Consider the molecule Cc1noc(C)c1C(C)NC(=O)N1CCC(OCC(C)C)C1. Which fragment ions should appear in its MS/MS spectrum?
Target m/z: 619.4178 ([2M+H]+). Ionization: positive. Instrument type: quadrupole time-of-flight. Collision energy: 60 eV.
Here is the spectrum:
major: 170.118 [C9H16NO2+]
moderate: 114.055 [C5H8NO2+]	70.066 [C4H8N+]	124.076 [C7H10NO+]	213.162 [C11H21N2O2+]
minor: 98.061 [C5H8NO+]	187.143 [C9H19N2O2+]	82.065 [C5H8N+]
Collision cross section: 246.2
